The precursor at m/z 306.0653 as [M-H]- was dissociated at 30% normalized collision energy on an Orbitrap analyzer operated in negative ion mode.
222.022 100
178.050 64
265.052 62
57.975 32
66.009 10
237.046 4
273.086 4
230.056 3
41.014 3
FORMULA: C12H13N5O3S
PRECURSOR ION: C12H12N5O3S-
SMILES: COc1cc(-c2nnc3sc(N)nn23)cc(OC)c1OC
